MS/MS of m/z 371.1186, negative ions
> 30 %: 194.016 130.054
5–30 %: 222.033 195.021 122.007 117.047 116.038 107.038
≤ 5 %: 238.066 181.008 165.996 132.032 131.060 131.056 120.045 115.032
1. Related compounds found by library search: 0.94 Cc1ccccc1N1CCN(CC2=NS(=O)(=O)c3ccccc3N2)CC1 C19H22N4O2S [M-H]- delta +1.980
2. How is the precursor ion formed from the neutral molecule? [M-H]-
3. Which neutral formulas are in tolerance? C18H20N4O3S (+0.7 ppm), C18H18ClFN6 (-1.8 ppm), C13H15F3N8O2 (-3.0 ppm), C12H22ClF5N2O3 (+5.3 ppm), C14H24Cl2F2N4O (-9.8 ppm); 110 CHNOPSFCl formulas within 10 ppm
4. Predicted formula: C18H20N4O3S
5. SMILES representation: c1ccc2c(c1)S(=O)(=O)NC(CN1CCN(c3ccc(O)cc3)CC1)=N2
6. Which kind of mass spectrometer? Bruker timsTOF Pro 2
7. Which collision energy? 60 eV
8. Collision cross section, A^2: 193.6
